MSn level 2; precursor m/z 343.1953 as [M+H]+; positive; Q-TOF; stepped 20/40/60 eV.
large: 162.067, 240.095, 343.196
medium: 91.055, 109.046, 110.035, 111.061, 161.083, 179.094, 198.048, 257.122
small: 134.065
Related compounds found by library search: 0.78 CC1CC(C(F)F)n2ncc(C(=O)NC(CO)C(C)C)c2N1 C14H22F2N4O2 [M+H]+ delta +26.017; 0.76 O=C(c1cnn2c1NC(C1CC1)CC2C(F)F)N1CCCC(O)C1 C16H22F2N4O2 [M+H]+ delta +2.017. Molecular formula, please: C16H24F2N4O2. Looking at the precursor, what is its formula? C16H25F2N4O2+. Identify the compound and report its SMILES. CCC(C)(CO)NC(=O)c1cnn2c1NC(C1CC1)CC2C(F)F.
